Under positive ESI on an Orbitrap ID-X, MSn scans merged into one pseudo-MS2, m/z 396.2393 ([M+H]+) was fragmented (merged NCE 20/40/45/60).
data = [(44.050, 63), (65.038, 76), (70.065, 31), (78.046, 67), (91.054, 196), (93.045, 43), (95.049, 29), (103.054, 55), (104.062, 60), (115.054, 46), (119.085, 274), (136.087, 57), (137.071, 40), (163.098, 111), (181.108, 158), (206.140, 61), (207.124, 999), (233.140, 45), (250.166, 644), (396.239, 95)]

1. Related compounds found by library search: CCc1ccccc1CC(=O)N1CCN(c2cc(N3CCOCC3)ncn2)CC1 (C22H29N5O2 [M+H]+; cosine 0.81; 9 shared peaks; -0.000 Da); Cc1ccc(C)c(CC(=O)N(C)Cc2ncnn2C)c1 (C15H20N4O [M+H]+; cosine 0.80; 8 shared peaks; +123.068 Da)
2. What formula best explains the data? C22H29N5O2
3. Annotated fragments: 250.166 C12H20N5O+, 207.124 C10H15N4O+, 181.108 C8H13N4O+, 119.085 C9H11+, 91.054 C7H7+
4. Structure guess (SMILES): CCc1cccc(CC(=O)N2CCN(c3cc(N4CCOCC4)ncn3)CC2)c1
